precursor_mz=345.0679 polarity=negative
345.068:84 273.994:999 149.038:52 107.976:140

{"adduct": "[M-H]-", "candidate_formulas": "C11H21F2N2O2PS2 (+0.5 ppm), C14H19ClN2O4S (-0.7 ppm), C8H20ClN6O3PS (+2.3 ppm); 57 CHNOPSFCl formulas within 5 ppm", "formula": "C14H19ClN2O4S", "smiles": "c1(Cl)ccc(CC(CNS(=O)(=O)N2CCCC2)C(=O)O)cc1", "name": "2-[(4-chlorophenyl)methyl]-3-[(pyrrolidine-1-sulfonyl)amino]propanoic acid", "instrument": "Orbitrap ID-X", "collision_energy": "NCE 20%"}
